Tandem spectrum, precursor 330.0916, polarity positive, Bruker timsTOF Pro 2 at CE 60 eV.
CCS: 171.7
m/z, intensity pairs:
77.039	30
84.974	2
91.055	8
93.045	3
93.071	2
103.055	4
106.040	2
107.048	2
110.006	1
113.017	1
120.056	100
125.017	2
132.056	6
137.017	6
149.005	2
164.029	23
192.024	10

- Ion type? [M+H]+
- Monoisotopic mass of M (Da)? 329.0834
- Composition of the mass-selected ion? C16H16N3O3S+
- Major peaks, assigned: 192.024 C8H6N3OS+, 164.029 C7H6N3S+, 103.055 C8H7+, 91.055 C7H7+, 77.039 C6H5+
- m/z 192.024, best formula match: C8H6N3OS+
- Anyone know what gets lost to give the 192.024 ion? C8H10O2
- What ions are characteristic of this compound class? 77.039 = phenyl
- Formula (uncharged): C16H15N3O3S
- Unsaturation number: 11
- Structural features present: ester; benzene ring; pyrazole; thiazole
- Report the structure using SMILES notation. Cn1cc(-c2nc(C(=O)OCCOc3ccccc3)cs2)cn1
- Proposed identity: 2-phenoxyethyl 2-(1-methyl-1H-pyrazol-4-yl)-1,3-thiazole-4-carboxylate
